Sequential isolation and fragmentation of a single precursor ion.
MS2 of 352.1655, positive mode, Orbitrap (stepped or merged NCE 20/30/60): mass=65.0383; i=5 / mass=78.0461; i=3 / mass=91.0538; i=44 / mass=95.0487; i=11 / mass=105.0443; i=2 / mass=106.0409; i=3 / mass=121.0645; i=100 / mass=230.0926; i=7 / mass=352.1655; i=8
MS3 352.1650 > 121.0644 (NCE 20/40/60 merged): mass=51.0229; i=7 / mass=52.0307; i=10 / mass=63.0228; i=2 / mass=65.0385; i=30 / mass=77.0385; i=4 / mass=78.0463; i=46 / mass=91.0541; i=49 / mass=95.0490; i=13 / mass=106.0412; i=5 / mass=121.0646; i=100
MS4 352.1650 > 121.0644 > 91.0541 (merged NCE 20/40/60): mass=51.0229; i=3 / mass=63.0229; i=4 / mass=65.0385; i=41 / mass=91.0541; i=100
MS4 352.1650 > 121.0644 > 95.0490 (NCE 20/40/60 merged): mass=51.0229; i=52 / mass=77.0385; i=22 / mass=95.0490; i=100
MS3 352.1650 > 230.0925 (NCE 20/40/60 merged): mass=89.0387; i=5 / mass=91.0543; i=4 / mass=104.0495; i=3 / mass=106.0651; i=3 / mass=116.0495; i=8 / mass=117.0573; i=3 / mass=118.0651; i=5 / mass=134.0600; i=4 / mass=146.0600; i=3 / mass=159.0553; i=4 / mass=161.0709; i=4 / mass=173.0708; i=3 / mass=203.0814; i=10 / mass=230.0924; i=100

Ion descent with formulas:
C20H22N3O3+ -(C12H13N3O2)-> C8H9O+ -(CH2O)-> C7H7+
C20H22N3O3+ -(C12H13N3O2)-> C8H9O+ -(C2H2)-> C6H7O+
C20H22N3O3+ -(C8H10O)-> C12H12N3O2+
Which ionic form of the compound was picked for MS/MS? [M+H]+
Assigned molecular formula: C20H21N3O3
Which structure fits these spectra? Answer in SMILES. COc1cccc(CN(C)C(=O)c2cc(C3CC3)nc3onc(C)c23)c1
